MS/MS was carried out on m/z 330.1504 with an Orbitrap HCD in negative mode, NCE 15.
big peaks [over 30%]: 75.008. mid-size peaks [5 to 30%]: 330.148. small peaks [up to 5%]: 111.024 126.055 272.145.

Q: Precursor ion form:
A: [M-H]-
Q: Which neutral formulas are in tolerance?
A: C13H23FN5O2P (+1.0 ppm), C19H22FNO3 (-2.1 ppm), C10H24F2N5O3P (-2.4 ppm), C11H24ClF2N5O2 (-3.0 ppm); 21 CHNOPSFCl formulas within 5 ppm
Q: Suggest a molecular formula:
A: C19H22FNO3
Q: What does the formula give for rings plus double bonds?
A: 9
Q: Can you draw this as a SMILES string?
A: CC(O)(CCc1ccccc1)CNC(=O)COc1ccc(F)cc1
